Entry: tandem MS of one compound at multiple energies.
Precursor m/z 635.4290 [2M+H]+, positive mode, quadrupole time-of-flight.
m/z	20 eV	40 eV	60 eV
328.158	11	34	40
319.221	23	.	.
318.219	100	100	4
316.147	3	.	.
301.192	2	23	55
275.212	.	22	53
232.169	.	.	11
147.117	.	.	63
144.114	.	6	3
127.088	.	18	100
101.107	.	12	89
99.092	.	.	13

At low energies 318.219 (C18H28N3O2+) dominates the spectrum; 127.088 (C6H11N2O+) does so at high energies.
fragments	318.219 C18H28N3O2+, 127.088 C6H11N2O+, 101.107 C5H13N2+, 99.092 C5H11N2+
formula	C18H27N3O2
name	4-[2-(4-butylphenyl)acetyl]-1,4-diazepane-1-carboxamide
smiles	CCCCc1ccc(CC(=O)N2CCCN(C(N)=O)CC2)cc1
